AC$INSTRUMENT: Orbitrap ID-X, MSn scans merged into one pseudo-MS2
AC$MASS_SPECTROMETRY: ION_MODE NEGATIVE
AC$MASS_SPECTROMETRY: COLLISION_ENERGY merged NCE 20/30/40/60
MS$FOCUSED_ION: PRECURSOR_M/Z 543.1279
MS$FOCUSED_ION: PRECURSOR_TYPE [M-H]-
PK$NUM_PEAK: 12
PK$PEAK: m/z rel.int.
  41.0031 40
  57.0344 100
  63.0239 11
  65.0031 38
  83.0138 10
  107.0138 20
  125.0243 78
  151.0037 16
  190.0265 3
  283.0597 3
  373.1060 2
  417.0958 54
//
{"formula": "C30H24O10", "groups": "ketone, phenol, alcohol, benzene ring", "smiles": "O=C1c2c(O)cc(O)cc2OC(c2ccc(O)cc2)C1c1c(O)cc(O)c2c1OC(c1ccc(O)cc1)C(O)C2"}
